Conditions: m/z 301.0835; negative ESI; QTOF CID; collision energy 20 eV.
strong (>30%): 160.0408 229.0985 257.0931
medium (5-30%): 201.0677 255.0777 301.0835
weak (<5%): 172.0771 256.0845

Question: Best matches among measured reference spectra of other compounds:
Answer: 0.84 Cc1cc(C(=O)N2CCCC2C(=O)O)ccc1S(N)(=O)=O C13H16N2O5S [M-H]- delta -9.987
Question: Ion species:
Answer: [M-H]-
Question: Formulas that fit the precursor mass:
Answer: C15H14N2O5 (+1.7 ppm), C18H13F3O (-3.6 ppm), C12H21ClF2O2S (-3.7 ppm), C10H15ClN6O3 (+4.5 ppm), C7H17Cl2FN8 (-9.8 ppm); 52 CHNOPSFCl formulas within 10 ppm
Question: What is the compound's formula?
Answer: C15H14N2O5
Question: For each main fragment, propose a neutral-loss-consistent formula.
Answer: 257.0931 C14H13N2O3-, 229.0985 C13H13N2O2-, 160.0408 C9H6NO2-
Question: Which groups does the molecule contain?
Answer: carboxylic acid; amide; imide; benzene ring; pyrrolidine
Question: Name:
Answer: (2S)-1-(2-methyl-1,3-dioxo-2,3-dihydro-1H-isoindole-5-carbonyl)pyrrolidine-2-carboxylic acid
Question: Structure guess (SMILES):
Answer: CN1C(=O)c2ccc(C(=O)N3CCCC3C(=O)O)cc2C1=O
